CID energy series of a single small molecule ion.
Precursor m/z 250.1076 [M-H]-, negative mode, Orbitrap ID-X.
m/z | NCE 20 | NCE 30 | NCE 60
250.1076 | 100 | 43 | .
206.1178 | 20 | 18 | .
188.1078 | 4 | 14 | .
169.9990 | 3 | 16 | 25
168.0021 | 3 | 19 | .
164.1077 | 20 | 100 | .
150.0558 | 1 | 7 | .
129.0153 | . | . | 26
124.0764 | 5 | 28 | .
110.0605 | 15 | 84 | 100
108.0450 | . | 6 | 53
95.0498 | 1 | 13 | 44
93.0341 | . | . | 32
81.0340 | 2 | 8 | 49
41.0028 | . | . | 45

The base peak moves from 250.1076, C13H16NO4-, at the lowest energy to 110.0605, C6H8NO-, at the highest.
Fragments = 206.1178 C12H16NO2-; 188.1078 C12H14NO-; 164.1077 C10H14NO-; 124.0764 C7H10NO-; 110.0605 C6H8NO-; 108.0450 C6H6NO-; 95.0498 C6H7O-; 93.0341 C6H5O-
Formula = C13H17NO4
Smiles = Cc1cc(C)c(C(=O)N2CCCCC2C(=O)O)o1
